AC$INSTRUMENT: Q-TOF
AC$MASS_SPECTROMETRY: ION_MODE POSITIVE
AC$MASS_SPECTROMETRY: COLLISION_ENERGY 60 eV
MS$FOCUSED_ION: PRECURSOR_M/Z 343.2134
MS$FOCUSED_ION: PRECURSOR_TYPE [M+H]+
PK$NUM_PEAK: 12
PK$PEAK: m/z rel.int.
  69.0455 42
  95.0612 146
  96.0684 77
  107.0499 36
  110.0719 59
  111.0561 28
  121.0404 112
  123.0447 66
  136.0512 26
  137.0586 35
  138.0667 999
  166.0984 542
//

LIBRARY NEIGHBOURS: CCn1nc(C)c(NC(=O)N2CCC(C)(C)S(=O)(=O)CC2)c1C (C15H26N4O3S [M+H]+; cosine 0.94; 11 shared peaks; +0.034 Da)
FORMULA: C19H26N4O2
PRECURSOR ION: C19H27N4O2+
FRAGMENTS: 166.0984 C8H12N3O+, 138.0667 C6H8N3O+, 95.0612 C5H7N2+
RDBE: 9
SMILES: CCn1nc(C)c(NC(=O)N2Cc3ccccc3OC(C)(C)C2)c1C
